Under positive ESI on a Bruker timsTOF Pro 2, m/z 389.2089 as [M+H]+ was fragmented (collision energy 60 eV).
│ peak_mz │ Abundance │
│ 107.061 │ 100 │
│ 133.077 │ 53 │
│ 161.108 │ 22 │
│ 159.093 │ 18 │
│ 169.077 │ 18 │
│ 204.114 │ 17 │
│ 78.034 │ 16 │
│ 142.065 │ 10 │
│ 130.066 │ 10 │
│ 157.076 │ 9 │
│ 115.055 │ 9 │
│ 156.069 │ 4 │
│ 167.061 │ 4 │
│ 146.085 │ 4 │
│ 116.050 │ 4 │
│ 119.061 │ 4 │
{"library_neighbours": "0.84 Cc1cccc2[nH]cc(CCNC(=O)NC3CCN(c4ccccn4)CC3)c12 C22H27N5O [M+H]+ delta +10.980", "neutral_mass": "388.2012", "candidate_formulas": "C22H24N6O (+1.2 ppm), C11H26F2N8O5 (+5.7 ppm), C20H31F2O3P (+9.6 ppm); 76 CHNOPSFCl formulas within 10 ppm", "formula": "C22H24N6O", "fragments": "169.077 C11H9N2+; 161.108 C10H13N2+; 159.093 C10H11N2+; 133.077 C8H9N2+; 107.061 C6H7N2+", "name": "1-phenyl-N-[1-(pyridin-2-yl)piperidin-4-yl]-1H,4H,5H,6H-pyrrolo[3,4-c]pyrazole-5-carboxamide", "smiles": "O=C(NC1CCN(c2ccccn2)CC1)N1Cc2cnn(-c3ccccc3)c2C1"}
